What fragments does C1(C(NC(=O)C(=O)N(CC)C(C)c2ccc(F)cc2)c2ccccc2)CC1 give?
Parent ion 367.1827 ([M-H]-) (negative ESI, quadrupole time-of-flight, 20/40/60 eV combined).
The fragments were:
- strong (> 30 %): 367.1833 [C22H24FN2O2-], 95.0304 [C6H4F-], 172.0765 [C11H10NO-]
- medium (5–30 %): 166.1031 [C10H13FN-], 339.1903 [C21H24FN2O-]
